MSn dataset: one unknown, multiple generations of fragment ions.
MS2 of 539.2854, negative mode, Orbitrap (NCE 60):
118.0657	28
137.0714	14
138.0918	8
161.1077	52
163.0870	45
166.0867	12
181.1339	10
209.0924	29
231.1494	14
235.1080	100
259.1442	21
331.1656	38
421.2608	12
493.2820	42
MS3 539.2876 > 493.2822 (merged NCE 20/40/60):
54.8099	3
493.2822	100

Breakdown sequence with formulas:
C29H39N4O6- -(CH2O2)-> C28H37N4O4-
What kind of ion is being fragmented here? [M+HCOO]-. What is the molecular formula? C28H38N4O4. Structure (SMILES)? CCOC(=O)c1c(C)[nH]c(C(=O)N2CCC(C(C)C(=O)N3CCN(c4ccccc4)CC3)CC2)c1C.
